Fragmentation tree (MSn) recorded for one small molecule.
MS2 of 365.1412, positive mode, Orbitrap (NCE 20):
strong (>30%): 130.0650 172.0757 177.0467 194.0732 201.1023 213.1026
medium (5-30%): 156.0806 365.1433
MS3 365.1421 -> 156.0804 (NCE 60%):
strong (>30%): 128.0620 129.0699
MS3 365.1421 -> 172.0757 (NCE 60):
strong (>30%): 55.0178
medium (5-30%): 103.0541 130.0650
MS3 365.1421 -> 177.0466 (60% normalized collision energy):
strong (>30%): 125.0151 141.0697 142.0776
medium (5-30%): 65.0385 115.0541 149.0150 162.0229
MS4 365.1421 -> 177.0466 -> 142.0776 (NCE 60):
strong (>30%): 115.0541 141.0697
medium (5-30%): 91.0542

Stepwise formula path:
C22H22ClN2O+ -(C11H12ClNO)-> C11H10N+
C22H22ClN2O+ -(C11H12ClN)-> C11H10NO+
C22H22ClN2O+ -(C11H12N2O)-> C11H10Cl+ -(Cl)-> C11H10+
Adduct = [M+H-H2O]+
Formula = C22H23ClN2O2
Smiles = O=C(CCc1c[nH]c2ccccc12)N1CCC(O)(c2ccc(Cl)cc2)CC1
Name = 1-[4-(4-chlorophenyl)-4-hydroxypiperidin-1-yl]-3-(1H-indol-3-yl)propan-1-one
